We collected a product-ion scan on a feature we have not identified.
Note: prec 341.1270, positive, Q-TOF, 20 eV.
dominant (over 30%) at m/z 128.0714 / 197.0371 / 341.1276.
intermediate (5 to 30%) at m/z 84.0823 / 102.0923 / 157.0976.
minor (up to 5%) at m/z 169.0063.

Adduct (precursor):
[M+H]+
The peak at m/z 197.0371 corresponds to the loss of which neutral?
C6H12N2O2
Proposed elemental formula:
C16H21ClN2O4
In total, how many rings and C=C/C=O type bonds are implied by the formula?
7
Detected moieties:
alcohol, urea, benzene ring, piperidine, aryl chloride
Connectivity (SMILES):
O=C(NCc1cc(Cl)c2c(c1)OCCCO2)N1CCC(O)CC1
